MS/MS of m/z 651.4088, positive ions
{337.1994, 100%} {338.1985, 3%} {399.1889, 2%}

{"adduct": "[2M+Na]+", "formula": "C18H26N4O", "rdbe": "8", "instrument": "Bruker timsTOF Pro 2", "collision_energy": "40 eV"}
